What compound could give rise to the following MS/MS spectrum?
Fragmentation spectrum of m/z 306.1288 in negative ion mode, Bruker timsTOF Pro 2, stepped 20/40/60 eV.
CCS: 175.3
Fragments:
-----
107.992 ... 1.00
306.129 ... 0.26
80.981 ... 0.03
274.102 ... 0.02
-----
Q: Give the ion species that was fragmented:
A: [M-H]-
Q: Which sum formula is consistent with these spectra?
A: C15H21N3O2S
Q: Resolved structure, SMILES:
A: COC1(C)CCCN(C(=O)NCc2ccc(C#N)s2)CC1
